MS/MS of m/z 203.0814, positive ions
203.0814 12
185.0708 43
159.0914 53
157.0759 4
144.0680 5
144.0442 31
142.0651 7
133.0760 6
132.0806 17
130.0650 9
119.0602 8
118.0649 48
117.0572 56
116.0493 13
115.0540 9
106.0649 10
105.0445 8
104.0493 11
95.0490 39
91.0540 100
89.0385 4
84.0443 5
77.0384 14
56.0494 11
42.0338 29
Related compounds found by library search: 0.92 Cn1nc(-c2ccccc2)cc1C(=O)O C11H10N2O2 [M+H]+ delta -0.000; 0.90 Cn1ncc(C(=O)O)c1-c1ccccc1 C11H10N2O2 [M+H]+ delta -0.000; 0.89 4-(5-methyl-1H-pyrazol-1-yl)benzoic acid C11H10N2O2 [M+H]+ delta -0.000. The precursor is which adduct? [M+H]+. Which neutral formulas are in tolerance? C11H10N2O2 (-0.5 ppm), C8H14ClF3 (+2.5 ppm), C6H11ClN6 (+3.7 ppm). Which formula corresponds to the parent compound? C11H10N2O2. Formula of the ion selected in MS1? C11H11N2O2+. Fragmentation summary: 185.0708 C11H9N2O+, 159.0914 C10H11N2+, 157.0759 C10H9N2+, 144.0680 C9H8N2+, 142.0651 C10H8N+, 77.0384 C6H5+. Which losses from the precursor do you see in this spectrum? H2O (water) to 185.0708, CO2 (carbon dioxide) to 159.0914, CH2O2 (formic acid (or H2O + CO)) to 157.0759. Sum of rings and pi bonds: 8. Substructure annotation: carboxylic acid, benzene ring, pyrazole. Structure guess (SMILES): Cc1nn(-c2ccccc2)cc1C(=O)O. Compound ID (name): 3-methyl-1-phenyl-1H-pyrazole-4-carboxylic acid. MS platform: Orbitrap ID-X. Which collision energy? 45% (normalized).
